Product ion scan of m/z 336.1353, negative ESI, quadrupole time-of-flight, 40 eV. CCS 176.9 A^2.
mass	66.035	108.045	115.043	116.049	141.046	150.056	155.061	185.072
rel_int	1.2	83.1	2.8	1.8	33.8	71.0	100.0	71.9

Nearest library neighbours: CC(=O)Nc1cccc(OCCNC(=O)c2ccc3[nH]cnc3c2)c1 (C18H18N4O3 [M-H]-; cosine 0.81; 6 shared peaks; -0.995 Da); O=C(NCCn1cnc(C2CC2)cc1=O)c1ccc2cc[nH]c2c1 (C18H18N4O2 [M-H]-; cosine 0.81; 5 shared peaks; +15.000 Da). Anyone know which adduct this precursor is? [M-H]-. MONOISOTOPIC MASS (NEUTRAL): 337.1426. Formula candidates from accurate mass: C19H19N3O3 (-0.2 ppm), C16H20FN3O4 (-3.6 ppm), C17H16FN7 (-7.5 ppm), C11H20FN5O6 (+8.3 ppm), C9H22F3N5O3S (+9.0 ppm); 49 CHNOPSFCl formulas within 10 ppm. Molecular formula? C19H19N3O3. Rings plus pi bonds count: 12. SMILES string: CC(=O)Nc1cccc(OCCNC(=O)c2ccc3cc[nH]c3c2)c1.
